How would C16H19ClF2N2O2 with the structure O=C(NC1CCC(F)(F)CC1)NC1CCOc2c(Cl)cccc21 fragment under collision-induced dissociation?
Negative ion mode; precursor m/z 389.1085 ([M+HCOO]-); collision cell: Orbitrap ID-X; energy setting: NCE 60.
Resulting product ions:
LOW (<5%): m/z 91.018 / 151.990
MID (5-30%): m/z 154.006 / 182.037
HIGH (>30%): m/z 44.998 / 126.995
